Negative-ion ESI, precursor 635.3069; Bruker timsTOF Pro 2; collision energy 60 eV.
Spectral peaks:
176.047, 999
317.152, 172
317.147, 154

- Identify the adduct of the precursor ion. [2M-H]-
- Molecular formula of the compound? C17H22N2O4
- Annotated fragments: 317.152 C17H21N2O4-
